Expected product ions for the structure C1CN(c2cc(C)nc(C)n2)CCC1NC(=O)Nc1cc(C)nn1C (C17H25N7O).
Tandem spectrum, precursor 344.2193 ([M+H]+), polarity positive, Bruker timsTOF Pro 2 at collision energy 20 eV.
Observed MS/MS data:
dominant: 138.067 [C6H8N3O+], 207.161 [C11H19N4+], 233.140 [C12H17N4O+], 344.220 [C17H26N7O+] | intermediate: 190.134 [C11H16N3+]
